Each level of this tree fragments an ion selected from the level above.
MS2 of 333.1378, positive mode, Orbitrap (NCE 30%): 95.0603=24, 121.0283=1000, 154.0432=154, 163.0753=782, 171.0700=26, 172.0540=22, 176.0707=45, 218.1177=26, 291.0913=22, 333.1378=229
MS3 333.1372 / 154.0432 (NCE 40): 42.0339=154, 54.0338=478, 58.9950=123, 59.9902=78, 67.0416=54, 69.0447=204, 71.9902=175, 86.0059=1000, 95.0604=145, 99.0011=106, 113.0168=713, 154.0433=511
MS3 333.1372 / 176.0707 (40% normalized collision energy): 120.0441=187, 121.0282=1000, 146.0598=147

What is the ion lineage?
C16H21N4O2S+, minus C10H13NO2 gives C6H8N3S+
C16H21N4O2S+, minus C6H11N3S gives C10H10NO2+
Ion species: [M+H]+
Proposed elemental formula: C16H20N4O2S
Inferred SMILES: Cc1nnc(N2CC(NC(=O)c3ccc(OC(C)C)cc3)C2)s1
